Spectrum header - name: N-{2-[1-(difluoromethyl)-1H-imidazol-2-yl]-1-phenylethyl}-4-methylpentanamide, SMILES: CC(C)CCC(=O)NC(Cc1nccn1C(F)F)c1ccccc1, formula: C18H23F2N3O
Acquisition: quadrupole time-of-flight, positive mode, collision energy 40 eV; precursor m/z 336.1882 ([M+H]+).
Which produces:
221.089:100 106.066:43 171.092:35 133.058:30 81.070:5 79.055:4 169.076:3 83.061:3
Ion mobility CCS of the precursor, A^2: 183.2
